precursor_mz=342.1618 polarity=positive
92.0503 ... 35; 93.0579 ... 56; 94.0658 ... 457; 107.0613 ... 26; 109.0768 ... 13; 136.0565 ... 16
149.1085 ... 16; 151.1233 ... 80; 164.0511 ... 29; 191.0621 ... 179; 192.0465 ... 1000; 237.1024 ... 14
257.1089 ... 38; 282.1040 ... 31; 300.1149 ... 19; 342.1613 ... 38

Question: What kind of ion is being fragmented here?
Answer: [M+H]+
Question: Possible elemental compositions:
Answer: C19H20FN3O2 (+1.7 ppm), C16H21F2N3O3 (-1.7 ppm), C12H17F2N9O (+6.2 ppm), C15H26ClF2NO3 (-7.0 ppm); 44 CHNOPSFCl formulas within 10 ppm
Question: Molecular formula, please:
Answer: C19H20FN3O2
Question: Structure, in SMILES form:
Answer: c1cncc(CN(C(=O)c2cc3c(cc2F)NC(=O)CC3)C(C)C)c1
Question: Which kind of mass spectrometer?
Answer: Bruker timsTOF Pro 2
Question: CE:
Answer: 40 eV
Question: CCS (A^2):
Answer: 189.2
